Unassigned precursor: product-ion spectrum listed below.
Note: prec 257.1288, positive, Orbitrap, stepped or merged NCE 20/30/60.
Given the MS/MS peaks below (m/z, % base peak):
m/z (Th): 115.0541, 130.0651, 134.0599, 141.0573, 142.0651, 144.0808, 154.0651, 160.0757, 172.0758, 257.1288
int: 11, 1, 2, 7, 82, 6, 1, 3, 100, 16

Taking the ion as [M+H]+, the neutral mass is 257.1288 - 1.0073 = 256.1215 Da.
The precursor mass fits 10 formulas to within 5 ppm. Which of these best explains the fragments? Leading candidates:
C7H18ClFN6O +0.2 ppm, 48%
C6H18FN6O2P +0.9 ppm, 97%
C15H16N2O2 +1.4 ppm, 100%
C12H17FN2O3 -3.1 ppm, 1%
C10H17ClN6 +4.7 ppm, 48%
Record: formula C15H16N2O2; mass accuracy +1.4 ppm; RDBE 9; chosen by fragment support.
Assigned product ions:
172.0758 C11H10NO+, loss of C4H7NO
144.0808 C10H10N+, loss of C5H7NO2
142.0651 C10H8N+, loss of C5H9NO2
141.0573 C10H7N+, loss of C5H10NO2
Parts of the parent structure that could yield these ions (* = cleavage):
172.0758 *Cc1c(OC)ccc2cccnc12
144.0808 *Cc1c(*)ccc2cccnc12
142.0651 *Cc1c(*)ccc2cccnc12
141.0573 *Cc1c(*)ccc2cccnc12
Assigned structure COc1ccc2cccnc2c1CNC(=O)C1CC1; molecular formula C15H16N2O2.
